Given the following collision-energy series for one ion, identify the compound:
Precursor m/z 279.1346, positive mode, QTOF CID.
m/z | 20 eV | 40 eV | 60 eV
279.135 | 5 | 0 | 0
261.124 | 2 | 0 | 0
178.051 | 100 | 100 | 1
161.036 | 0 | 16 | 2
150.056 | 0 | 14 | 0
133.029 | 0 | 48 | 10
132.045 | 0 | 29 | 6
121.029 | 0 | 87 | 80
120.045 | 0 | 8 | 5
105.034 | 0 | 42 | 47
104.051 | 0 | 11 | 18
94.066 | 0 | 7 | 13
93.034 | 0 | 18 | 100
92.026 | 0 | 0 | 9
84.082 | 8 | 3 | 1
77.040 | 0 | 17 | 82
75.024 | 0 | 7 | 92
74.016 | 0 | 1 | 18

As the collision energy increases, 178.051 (C9H8NO3+) gives way to 93.034 (C6H5O+) as the dominant ion.
Adduct	[M+H]+
Fragments	178.051 C9H8NO3+; 161.036 C8H5N2O2+; 150.056 C8H8NO2+; 133.029 C8H5O2+; 132.045 C8H6NO+; 121.029 C7H5O2+; 105.034 C7H5O+; 104.051 C7H6N+
Formula	C14H18N2O4
Smiles	CN(C(=O)c1cccc(OCC(N)=O)c1)C1(CO)CC1
